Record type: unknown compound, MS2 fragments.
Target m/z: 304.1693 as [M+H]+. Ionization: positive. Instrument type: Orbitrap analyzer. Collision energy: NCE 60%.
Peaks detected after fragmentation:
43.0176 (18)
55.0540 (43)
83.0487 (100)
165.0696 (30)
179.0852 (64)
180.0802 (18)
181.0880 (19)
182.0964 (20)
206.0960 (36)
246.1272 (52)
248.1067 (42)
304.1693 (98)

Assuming [M+H]+, subtracting the adduct gives 304.1693 - 1.0073 = 303.1620 Da for the neutral.
10 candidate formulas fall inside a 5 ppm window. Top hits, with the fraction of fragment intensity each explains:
C11H19F2N7O +0.4 ppm, 100%
C21H21NO -1.0 ppm, 100%
C13H25N3O3S +1.2 ppm, 85%
C14H18FN7 +4.1 ppm, 64%
Tied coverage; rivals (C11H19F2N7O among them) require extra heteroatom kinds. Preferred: C21H21NO, -1.0 ppm, RDBE 12.
Reading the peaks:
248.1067 C17H14NO+, loss of C4H8
246.1272 C18H16N+, loss of C3H6O
206.0960 C15H12N+, loss of C6H10O
182.0964 C13H12N+, loss of C8H10O
181.0880 C13H11N+, loss of C8H11O
179.0852 C14H11+, loss of C7H11NO
165.0696 C13H9+, loss of C8H13NO
83.0487 C5H7O+, loss of C16H15N
55.0540 C4H7+, loss of C17H15NO
These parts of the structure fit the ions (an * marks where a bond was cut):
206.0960 *C=C(*)Nc1ccc2c(c1)Cc1ccccc1-2
182.0964 *Nc1ccc2c(c1)Cc1ccccc1-2
181.0880 *Nc1ccc2c(c1)Cc1ccccc1-2
165.0696 *c1ccc2c(c1)Cc1ccccc1-2
Answer: C21H21NO, CC1(C)CC(=O)C=C(Nc2ccc3c(c2)Cc2ccccc2-3)C1
